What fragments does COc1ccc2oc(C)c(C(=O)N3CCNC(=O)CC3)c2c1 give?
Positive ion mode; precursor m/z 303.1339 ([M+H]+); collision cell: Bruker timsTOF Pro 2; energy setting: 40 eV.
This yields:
189.0550 Th, 100 C11H9O3+; 161.0583 Th, 10 C10H9O2+; 175.0367 Th, 10 C10H7O3+; 133.0650 Th, 8 C9H9O+; 174.0300 Th, 7 C10H6O3+; 103.0536 Th, 5 C8H7+
